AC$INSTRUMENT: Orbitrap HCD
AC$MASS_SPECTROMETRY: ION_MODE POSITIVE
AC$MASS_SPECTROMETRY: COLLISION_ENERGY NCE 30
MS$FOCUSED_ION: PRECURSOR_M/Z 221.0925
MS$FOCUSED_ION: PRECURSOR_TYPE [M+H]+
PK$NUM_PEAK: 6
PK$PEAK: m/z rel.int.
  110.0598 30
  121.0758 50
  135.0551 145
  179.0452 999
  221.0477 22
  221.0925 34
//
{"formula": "C11H12N2O3", "smiles": "CC(C)n1c(=O)[nH]c2ccc(C(=O)O)cc21"}
